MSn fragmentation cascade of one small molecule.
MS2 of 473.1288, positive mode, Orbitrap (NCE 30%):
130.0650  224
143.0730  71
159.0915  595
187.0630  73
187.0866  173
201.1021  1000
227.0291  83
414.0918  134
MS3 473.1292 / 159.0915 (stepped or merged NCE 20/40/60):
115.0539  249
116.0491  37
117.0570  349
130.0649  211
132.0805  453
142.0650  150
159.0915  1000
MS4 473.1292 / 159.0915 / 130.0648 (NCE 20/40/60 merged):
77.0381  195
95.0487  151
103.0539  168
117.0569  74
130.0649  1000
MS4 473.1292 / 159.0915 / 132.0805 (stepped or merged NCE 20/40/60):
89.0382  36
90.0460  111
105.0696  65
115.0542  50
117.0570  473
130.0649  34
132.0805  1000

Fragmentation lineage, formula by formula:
C22H19F6N2O3+, minus C12H8F6O3 gives C10H11N2+, minus CH3N gives C9H8N+
C22H19F6N2O3+, minus C12H8F6O3 gives C10H11N2+, minus CHN gives C9H10N+
adduct: [M+H]+
formula: C22H18F6N2O3
smiles: CC(=O)NC(Cc1c[nH]c2ccccc12)C(=O)OCc1cc(C(F)(F)F)cc(C(F)(F)F)c1
